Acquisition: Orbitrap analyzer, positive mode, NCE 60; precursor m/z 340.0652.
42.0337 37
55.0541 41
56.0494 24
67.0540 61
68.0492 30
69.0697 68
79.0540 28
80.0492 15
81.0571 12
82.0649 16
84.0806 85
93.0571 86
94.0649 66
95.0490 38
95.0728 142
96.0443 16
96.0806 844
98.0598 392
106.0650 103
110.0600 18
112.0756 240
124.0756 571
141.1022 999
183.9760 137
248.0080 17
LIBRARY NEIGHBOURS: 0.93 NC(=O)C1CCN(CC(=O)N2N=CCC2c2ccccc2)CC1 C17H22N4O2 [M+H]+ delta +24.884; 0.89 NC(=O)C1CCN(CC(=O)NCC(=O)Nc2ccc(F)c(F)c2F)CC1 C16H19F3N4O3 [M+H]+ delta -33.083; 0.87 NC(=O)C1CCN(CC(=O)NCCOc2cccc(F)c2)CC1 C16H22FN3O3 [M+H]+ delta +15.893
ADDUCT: [M+H]+
FORMULA: C14H18BrN3O2
FRAGMENTS: 141.1022 C7H13N2O+, 124.0756 C7H10NO+, 96.0806 C6H10N+
RDBE: 7
SMILES: NC(=O)C1CCN(CC(=O)Nc2ccc(Br)cc2)CC1
